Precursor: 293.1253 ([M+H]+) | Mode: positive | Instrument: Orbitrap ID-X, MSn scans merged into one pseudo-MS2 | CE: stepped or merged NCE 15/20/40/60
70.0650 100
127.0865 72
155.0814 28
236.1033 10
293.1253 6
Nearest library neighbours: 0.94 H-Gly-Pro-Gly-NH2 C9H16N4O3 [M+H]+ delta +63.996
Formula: C13H16N4O4
Assigned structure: NCC(=O)N1CCCC1C(=O)Nc1ccc([N+](=O)[O-])cc1
